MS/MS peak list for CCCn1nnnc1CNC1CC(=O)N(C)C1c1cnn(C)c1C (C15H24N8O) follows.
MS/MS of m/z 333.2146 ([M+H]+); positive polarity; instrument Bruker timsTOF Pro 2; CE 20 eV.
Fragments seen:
96.0453(0.04)
109.0761(0.04)
125.0708(0.30)
178.0983(0.09)
190.0978(0.39)
221.1407(0.16)
237.1465(1.00)
259.1543(0.04)
302.1728(0.16)
CCS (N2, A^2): 263.8
